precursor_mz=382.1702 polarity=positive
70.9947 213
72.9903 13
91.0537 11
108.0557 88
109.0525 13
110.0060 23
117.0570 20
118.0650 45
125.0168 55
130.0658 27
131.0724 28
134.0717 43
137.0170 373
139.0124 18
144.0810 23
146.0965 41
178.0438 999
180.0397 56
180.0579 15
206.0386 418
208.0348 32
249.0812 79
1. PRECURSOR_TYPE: [M+H]+
2. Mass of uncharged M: 381.1623
3. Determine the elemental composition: C20H23N5OS
4. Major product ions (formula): 249.0812 C11H13N4OS+, 206.0386 C9H8N3OS+, 178.0438 C8H8N3S+, 137.0170 C6H5N2S+, 125.0168 C5H5N2S+
5. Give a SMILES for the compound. Cc1nc(-c2cnn(C)c2)sc1C(=O)NCCN1c2ccccc2CC1C
6. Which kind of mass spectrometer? Bruker timsTOF Pro 2
7. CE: 60 eV
8. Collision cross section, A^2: 198.5
